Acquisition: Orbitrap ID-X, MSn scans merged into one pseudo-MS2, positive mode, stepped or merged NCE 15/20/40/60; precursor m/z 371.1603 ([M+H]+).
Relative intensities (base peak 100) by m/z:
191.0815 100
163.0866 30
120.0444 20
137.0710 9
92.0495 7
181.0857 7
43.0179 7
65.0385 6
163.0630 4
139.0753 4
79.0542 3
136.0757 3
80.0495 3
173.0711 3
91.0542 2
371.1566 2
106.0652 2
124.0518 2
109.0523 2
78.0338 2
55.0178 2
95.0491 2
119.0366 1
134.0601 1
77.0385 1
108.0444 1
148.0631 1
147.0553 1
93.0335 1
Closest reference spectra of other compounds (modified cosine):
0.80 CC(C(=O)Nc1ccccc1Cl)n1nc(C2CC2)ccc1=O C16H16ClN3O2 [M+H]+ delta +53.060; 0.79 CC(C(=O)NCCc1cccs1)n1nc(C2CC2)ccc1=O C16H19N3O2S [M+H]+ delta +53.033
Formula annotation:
C20H22N2O5
In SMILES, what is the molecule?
c1cc(OC)c(OC)cc1C(=O)CCNc1ccc2c(c1)OC(C)C(=O)N2
